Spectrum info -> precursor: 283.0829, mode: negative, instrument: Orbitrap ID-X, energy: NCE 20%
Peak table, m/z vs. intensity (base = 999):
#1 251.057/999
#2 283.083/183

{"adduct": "[M-H]-", "formula": "C14H12N4O3", "neutral_losses": "CH4O (methanol) to 251.057", "smiles": "COC(=O)c1[nH]ncc1NC(=O)c1ccc2cc[nH]c2c1"}
